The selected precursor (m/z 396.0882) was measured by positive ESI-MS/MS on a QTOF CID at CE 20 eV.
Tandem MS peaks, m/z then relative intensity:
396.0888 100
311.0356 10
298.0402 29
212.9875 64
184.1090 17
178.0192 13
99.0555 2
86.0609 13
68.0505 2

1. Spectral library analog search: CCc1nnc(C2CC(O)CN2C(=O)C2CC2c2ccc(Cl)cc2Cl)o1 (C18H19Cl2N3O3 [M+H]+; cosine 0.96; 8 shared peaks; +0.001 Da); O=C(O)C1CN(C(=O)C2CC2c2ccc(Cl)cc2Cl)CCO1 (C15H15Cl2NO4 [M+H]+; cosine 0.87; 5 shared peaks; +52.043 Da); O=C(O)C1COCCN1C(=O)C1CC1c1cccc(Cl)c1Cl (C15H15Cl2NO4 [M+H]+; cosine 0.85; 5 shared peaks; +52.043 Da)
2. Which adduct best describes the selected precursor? [M+H]+
3. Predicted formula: C18H19Cl2N3O3
4. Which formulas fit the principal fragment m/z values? 298.0402 C14H14Cl2NO2+; 212.9875 C10H7Cl2O+; 184.1090 C8H14N3O2+
5. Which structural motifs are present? amide; alcohol; benzene ring; pyrrolidine; aryl chloride
6. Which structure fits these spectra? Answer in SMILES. CCc1nnc(C2CC(O)CN2C(=O)C2CC2c2cccc(Cl)c2Cl)o1
